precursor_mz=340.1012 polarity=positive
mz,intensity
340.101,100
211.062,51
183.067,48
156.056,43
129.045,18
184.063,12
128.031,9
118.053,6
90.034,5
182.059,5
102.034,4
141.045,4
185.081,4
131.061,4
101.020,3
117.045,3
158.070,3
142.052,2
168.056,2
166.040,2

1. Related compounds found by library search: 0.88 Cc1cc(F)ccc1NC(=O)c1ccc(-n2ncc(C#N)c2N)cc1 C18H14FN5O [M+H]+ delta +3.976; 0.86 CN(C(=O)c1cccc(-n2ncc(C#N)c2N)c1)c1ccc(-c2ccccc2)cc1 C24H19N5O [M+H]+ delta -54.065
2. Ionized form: [M+H]+
3. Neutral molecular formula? C17H11F2N5O
4. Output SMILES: O=C(Nc1ccc(F)c(F)c1)c1cccc(-n2ncc(C#N)c2N)c1
5. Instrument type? Bruker timsTOF Pro 2
6. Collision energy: 20/40/60 eV combined
7. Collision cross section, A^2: 190.0
